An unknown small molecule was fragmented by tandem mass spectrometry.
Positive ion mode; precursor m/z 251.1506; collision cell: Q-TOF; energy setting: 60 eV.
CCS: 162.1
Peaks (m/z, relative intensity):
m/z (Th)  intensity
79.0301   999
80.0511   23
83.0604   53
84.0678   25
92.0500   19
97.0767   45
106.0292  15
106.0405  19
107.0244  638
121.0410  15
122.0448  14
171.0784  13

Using [M+H]+, the arithmetic 251.1506 - 1.0073 gives 250.1433 Da for M.
Candidates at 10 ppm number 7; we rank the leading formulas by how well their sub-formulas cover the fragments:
C12H18N4O2 +1.4 ppm, 99%
C7H19ClN8 +4.8 ppm, 95%
C9H19FN4O3 -3.2 ppm, 63%
C10H23N2O3P -5.2 ppm, 62%
C11H23ClN2O2 -5.9 ppm, 56%
Fragment-based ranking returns C12H18N4O2; error = +1.4 ppm, RDBE = 6.
Explained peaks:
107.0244 C5H3N2O+, loss of C7H16N2O
97.0767 C5H9N2+, loss of C7H10N2O2
83.0604 C4H7N2+, loss of C8H12N2O2
79.0301 C4H3N2+, loss of C8H16N2O2
Matched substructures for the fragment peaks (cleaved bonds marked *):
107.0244 *C(=O)c1cncnc1
97.0767 *CN1CCN(*)CC1
83.0604 *N1CCN(*)CC1
79.0301 *c1cncnc1
Best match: COCCN1CCN(C(=O)c2cncnc2)CC1 [C12H18N4O2]
